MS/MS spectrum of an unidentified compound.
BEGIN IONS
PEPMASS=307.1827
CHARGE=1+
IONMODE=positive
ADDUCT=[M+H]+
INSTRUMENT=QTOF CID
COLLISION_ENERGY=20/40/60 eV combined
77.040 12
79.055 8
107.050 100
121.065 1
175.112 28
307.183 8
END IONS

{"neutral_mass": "306.1744", "precursor_ion": "C17H24FN2O2+", "fragments": "175.112 C12H15O+", "formula": "C17H23FN2O2", "rdbe": "7", "groups": "amide, tertiary amine, benzene ring, pyrrolidine", "smiles": "NC(=O)C1CC(F)CN1Cc1ccccc1OC1CCCC1"}
